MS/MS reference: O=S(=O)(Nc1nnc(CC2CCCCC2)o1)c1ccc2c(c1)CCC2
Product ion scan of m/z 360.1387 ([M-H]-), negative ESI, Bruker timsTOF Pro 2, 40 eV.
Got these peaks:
[117.0708, 4] [C9H9-]
[179.1074, 2]
[181.0330, 42] [C9H9O2S-]
[221.0391, 100]
Ion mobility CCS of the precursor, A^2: 190.9
